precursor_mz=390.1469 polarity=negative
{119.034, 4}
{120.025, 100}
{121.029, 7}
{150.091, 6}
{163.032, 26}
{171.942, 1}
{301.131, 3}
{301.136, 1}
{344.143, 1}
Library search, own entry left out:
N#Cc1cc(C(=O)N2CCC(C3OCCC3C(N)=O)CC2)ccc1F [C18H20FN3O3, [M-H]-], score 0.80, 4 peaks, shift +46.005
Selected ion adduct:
[M+HCOO]-
Molecule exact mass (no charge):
345.1489
Formula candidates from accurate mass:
C11H28N3O5PS (-0.1 ppm), C18H20FN3O3 (-0.5 ppm), C18H23ClF3N (+4.6 ppm), C17H25ClFNO3 (-5.8 ppm), C18H20F5N (-8.4 ppm); 60 CHNOPSFCl formulas within 10 ppm
What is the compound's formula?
C18H20FN3O3
Annotated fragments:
163.032 C8H4FN2O-; 150.091 C9H12NO-; 120.025 C7H3FN-
The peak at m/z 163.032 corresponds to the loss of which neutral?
C11H17NO4
Q: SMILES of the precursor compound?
N#Cc1c(F)cccc1C(=O)N1CCC(C2OCCC2C(N)=O)CC1
Identified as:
(2R,3S)-2-[1-(2-cyano-3-fluorobenzoyl)piperidin-4-yl]oxolane-3-carboxamide
MS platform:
Bruker timsTOF Pro 2
Collision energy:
40 eV
Collision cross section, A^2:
187.9
